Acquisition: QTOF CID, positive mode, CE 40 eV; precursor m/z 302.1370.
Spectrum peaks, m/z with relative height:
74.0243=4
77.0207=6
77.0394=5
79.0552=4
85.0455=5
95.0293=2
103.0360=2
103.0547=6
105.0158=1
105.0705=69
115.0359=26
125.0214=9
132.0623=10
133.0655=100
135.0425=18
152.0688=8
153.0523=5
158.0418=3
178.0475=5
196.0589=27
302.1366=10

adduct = [M+H]+
neutral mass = 301.1290
fragments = 196.0589 C7H9F3NO2+; 135.0425 C6H6F3+; 132.0623 C6H8F2N+; 125.0214 C4H4F3O+; 115.0359 C6H5F2+
formula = C15H18F3NO2
groups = amide, alcohol, benzene ring, piperidine, trifluoromethyl
smiles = Cc1cccc(C(=O)N2CCC(O)(C(F)(F)F)CC2)c1C
